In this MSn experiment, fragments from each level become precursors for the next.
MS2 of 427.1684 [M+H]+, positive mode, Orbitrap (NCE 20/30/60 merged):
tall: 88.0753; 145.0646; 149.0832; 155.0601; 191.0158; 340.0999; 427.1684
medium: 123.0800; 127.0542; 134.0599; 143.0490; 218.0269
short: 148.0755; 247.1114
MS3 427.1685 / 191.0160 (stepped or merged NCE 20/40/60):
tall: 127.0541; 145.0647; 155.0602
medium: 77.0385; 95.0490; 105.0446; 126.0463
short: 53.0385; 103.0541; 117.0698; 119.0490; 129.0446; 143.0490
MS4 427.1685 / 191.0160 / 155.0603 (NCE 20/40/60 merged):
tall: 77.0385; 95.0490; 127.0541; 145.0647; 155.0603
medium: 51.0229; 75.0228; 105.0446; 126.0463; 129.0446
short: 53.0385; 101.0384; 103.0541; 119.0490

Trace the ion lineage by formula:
C23H27N2O4S+, minus C13H20N2O2 gives C10H7O2S+
Formula	C23H26N2O4S
Smiles	COc1cccc(C(CNS(=O)(=O)c2cccc3ccccc23)N2CCOCC2)c1
